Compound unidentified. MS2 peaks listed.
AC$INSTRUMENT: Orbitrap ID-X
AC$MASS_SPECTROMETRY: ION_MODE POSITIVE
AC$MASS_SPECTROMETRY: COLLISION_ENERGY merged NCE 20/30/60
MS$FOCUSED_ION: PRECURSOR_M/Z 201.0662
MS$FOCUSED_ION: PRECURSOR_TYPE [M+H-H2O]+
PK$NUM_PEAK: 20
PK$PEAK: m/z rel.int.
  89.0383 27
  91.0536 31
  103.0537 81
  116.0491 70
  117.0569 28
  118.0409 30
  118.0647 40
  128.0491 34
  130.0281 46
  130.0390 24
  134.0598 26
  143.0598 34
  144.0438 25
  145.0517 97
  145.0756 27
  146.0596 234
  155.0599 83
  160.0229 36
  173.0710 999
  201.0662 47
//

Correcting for [M+H-H2O]+, the parent compound comes out at 201.0662 + 17.0033 = 218.0695 Da.
5 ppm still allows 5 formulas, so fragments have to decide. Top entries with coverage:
C11H10N2O3 +1.6 ppm, 46%
C6H13F3N2OS -2.7 ppm, 0%
C8H11FN2O4 -3.7 ppm, 13%
C8H14ClF3O +4.4 ppm, 0%
Annotation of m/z 155.0599 as C10H7N2+ requires C11H10N2O3; C8H11FN2O4 cannot supply it.
Assigned: C11H10N2O3; ppm error +1.6; rings + double bonds 8.
How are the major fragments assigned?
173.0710 C10H9N2O+, loss of carbon monoxide (CO)
155.0599 C10H7N2+, loss of formic acid (or H2O + CO) (CH2O2)
143.0598 C9H7N2+, loss of C2H2O2
130.0281 C8H4NO+, loss of C3H5NO
Parts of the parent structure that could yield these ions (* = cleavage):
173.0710 *Cn1nc(C)c2ccccc2c1=O
Assigned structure Cc1nn(CC(=O)O)c(=O)c2ccccc12; molecular formula C11H10N2O3.
